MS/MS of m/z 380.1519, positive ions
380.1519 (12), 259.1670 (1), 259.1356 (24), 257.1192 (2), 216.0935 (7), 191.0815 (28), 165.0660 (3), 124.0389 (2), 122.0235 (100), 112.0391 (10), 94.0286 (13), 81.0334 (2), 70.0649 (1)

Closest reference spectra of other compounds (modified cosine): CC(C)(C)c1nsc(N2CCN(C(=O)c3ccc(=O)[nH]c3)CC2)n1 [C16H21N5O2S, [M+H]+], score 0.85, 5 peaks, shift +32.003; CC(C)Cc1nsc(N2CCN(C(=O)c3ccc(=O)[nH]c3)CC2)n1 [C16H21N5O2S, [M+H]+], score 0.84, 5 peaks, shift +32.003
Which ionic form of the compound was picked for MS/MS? [M+H]+
Monoisotopic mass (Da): 379.1445
Formulas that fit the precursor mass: C20H18FN5O2 (+0.4 ppm), C11H21N7O8 (-1.4 ppm), C10H24F2N5O6P (+3.7 ppm), C19H23ClFN3O2 (-4.4 ppm); 48 CHNOPSFCl formulas within 5 ppm
Based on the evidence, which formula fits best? C20H18FN5O2
What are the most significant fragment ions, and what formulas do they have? 259.1356 C14H16FN4+; 216.0935 C12H11FN3+; 191.0815 C10H11N2O2+; 165.0660 C8H9N2O2+; 122.0235 C6H4NO2+; 94.0286 C5H4NO+
Suggested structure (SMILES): O=C(c1cncc(O)c1)N1CCN(c2ncnc(-c3ccccc3)c2F)CC1
Which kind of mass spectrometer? Orbitrap ID-X
Which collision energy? NCE 45
